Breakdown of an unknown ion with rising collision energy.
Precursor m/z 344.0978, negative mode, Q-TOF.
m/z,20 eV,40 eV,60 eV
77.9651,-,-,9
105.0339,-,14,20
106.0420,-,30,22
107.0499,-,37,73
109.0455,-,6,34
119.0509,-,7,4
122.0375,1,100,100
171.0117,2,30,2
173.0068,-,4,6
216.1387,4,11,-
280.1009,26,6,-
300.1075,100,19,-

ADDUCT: [M-H]-
FRAGMENTS: 300.1075 C14H19FNO3S-, 280.1009 C14H18NO3S-, 171.0117 C7H7O3S-, 109.0455 C7H6F-, 107.0499 C7H7O-, 106.0420 C7H6O-, 105.0339 C7H5O-
FORMULA: C15H20FNO5S
SMILES: Cc1cc(C(=O)O)c(F)c(S(=O)(=O)N2CC(C)C(C)(CO)C2)c1
